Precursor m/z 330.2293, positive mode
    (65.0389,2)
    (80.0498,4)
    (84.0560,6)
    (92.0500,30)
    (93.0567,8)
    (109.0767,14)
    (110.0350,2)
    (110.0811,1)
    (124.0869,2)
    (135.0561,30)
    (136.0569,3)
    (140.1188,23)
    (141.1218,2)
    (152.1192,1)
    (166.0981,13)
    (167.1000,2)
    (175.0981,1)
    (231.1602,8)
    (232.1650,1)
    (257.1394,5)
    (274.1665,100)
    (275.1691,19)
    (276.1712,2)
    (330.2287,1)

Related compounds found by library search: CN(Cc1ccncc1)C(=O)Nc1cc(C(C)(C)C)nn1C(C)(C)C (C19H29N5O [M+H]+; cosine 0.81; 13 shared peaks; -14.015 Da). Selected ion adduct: [M+H]+. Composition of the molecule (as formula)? C18H27N5O. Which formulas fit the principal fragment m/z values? 274.1665 C14H20N5O+; 257.1394 C14H17N4O+; 231.1602 C13H19N4+; 166.0981 C8H12N3O+; 140.1188 C7H14N3+; 135.0561 C7H7N2O+; 109.0767 C6H9N2+; 92.0500 C6H6N+. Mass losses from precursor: C4H8 (butene) to 274.1665. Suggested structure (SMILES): CC(C)(C)c1cc(NC(=O)NCc2cccnc2)n(C(C)(C)C)n1. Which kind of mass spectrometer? Bruker timsTOF Pro 2. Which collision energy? 20/40/60 eV combined. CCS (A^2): 187.1.
